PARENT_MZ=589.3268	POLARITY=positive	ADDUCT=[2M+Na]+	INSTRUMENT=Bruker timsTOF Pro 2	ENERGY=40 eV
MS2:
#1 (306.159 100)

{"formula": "C17H21N3O", "precursor_ion": "C34H42N6NaO2+"}
